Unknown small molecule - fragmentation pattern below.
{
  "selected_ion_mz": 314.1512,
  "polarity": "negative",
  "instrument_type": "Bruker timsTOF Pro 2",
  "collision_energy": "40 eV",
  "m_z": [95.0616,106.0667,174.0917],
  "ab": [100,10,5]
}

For [M-H]- the neutral molecule weighs 314.1512 + 1.0073 = 315.1585.
Formula: C17H21N3O3, +0.6 ppm, RDBE 9 (one of 34 candidates at 10 ppm).
Assign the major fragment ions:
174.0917 C11H12NO-, loss of C6H8N2O2
106.0667 C7H8N-, loss of C10H12N2O3
95.0616 C5H7N2-, loss of C12H13NO3
Substructures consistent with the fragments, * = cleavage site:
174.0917 *c1ccc(NC(=O)CC(*)C)cc1C
106.0667 *Nc1ccc(*)c(C)c1
95.0616 *n1nc(C)cc1C
These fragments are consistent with 4-[3-(3,5-dimethyl-1H-pyrazol-1-yl)butanamido]-2-methylbenzoic acid, C17H21N3O3 (OC(=O)c1ccc(NC(=O)CC(C)n2nc(C)cc2C)cc1C).
